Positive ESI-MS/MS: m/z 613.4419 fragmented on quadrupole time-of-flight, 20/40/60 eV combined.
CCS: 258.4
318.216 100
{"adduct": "[2M+Na]+", "neutral_mass": "295.2260", "formula": "C16H29N3O2", "precursor_ion": "C32H58N6NaO4+", "fragments": "318.216 C16H29N3NaO2+", "rdbe": "4"}
